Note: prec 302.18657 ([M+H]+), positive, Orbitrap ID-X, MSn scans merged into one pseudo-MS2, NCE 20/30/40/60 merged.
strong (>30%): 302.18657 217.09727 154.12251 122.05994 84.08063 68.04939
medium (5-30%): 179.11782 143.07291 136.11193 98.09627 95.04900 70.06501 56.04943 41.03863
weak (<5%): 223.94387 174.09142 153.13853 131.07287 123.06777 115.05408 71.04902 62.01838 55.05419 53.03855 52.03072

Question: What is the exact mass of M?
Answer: 301.1790
Question: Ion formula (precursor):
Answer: C17H24N3O2+
Question: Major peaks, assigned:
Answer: 217.09727 C12H13N2O2+; 84.08063 C5H10N+; 68.04939 C4H6N+
Question: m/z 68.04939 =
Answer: C4H6N+
Question: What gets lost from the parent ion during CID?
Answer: C5H11N (piperidine) to 217.09727
Question: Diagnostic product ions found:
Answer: 84.08063 = tetrahydropyridinium (piperidine type)
Question: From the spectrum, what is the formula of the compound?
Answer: C17H23N3O2
Question: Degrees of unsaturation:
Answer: 8
Question: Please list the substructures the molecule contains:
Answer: methoxy, tertiary amine, urea, benzene ring, piperidine, alkyne
Question: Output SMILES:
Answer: COc1ccc(NC(=O)NCC#CCN2CCCCC2)cc1
